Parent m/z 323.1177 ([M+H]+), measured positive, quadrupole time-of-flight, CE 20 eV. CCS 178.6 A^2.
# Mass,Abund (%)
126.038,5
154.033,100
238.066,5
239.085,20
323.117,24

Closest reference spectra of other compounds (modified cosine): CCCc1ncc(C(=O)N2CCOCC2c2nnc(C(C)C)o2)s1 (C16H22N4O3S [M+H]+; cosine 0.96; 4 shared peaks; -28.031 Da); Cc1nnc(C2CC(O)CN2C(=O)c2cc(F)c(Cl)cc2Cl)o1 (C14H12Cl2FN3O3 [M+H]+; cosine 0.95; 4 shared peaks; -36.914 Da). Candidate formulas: C14H18N4O3S (+1.4 ppm), C11H19FN4O4S (-2.1 ppm), C16H16F2N2O3 (-7.7 ppm), C9H16F2N8OS (-9.8 ppm); 61 CHNOPSFCl formulas within 10 ppm. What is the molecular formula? C14H18N4O3S. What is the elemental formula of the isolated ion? C14H19N4O3S+. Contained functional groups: amide; morpholine; thiazole. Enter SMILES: CCCc1ncc(C(=O)N2CCOCC2c2nnc(C)o2)s1.
